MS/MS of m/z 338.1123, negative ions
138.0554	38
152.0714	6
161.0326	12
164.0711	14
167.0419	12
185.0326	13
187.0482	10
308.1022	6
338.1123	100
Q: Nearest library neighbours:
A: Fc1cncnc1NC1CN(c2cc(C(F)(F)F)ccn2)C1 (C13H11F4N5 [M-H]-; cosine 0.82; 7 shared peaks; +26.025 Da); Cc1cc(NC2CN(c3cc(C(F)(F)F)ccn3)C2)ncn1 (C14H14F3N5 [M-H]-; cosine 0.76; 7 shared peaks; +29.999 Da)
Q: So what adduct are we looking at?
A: [M-H]-
Q: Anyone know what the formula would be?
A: C16H16F3N3O2
Q: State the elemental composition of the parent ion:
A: C16H15F3N3O2-
Q: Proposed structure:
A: Cc1cc(C(=O)NC2CN(c3cc(C(F)(F)F)ccn3)C2)c(C)o1
Q: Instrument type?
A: Orbitrap ID-X
Q: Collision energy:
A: NCE 20
